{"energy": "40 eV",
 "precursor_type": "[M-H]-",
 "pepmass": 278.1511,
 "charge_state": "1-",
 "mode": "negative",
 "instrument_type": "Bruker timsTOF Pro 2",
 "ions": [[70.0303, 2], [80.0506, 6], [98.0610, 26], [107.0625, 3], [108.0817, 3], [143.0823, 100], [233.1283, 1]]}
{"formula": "C14H21N3O3", "fragments": "143.0823 C6H11N2O2-, 98.0610 C5H8NO-, 80.0506 C5H6N-", "groups": "amide; alcohol; piperidine", "name": "3-hydroxy-1-[2-(propan-2-yl)-1H-pyrrole-3-carbonyl]piperidine-3-carboxamide", "smiles": "CC(C)c1[nH]ccc1C(=O)N1CCCC(O)(C(N)=O)C1"}
